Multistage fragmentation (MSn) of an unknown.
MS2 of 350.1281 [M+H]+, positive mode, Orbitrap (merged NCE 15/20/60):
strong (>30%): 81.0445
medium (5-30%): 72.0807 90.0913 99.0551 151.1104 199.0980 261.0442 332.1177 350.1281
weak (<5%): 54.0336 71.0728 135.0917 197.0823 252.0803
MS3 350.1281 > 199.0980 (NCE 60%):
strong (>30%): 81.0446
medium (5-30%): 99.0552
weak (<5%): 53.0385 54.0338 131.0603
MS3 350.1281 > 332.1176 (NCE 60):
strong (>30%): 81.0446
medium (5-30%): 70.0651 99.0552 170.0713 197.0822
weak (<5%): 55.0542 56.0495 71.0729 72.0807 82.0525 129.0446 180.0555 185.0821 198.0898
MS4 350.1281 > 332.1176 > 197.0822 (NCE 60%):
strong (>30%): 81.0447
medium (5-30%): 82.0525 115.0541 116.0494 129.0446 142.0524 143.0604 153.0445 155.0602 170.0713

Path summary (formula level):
C15H20N5O3S+ -(C4H9NO3S)-> C11H11N4+
C15H20N5O3S+ -(H2O)-> C15H18N5O2S+ -(C4H9NO2S)-> C11H9N4+
Question: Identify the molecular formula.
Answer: C15H19N5O3S
Question: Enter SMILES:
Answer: CC(C)(O)CNS(=O)(=O)c1ccc(C#N)cc1NCc1ccn[nH]1
